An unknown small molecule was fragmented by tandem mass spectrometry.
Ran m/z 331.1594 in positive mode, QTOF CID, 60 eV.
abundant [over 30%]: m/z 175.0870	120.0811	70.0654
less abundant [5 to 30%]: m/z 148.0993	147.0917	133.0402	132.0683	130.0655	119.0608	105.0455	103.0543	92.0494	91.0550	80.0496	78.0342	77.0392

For [M+H]+ the neutral molecule weighs 331.1594 - 1.0073 = 330.1521.
Of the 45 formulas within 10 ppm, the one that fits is C17H22N4OS (+2.1 ppm, RDBE 9).
Going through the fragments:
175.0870 C10H11N2O+, loss of C7H12N2S
148.0993 C9H12N2+, loss of C8H11N2OS
147.0917 C9H11N2+, loss of C8H12N2OS
130.0655 C9H8N+, loss of C8H15N3OS
119.0608 C7H7N2+, loss of C10H16N2OS
78.0342 C5H4N+, loss of C12H19N3OS
70.0654 C4H8N+, loss of C13H15N3OS; pyrrolinium (proline/pyrrolidine immonium)
Give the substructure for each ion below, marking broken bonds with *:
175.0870 *C(=O)c1ccc(N2CCCC2)nc1
148.0993 *c1ccc(N2CCCC2)nc1
147.0917 *c1ccc(N2CCCC2)nc1
78.0342 *c1ccc(*)nc1
Spectrum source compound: CCc1nc(CN(C)C(=O)c2ccc(N3CCCC3)nc2)cs1, C17H22N4OS.
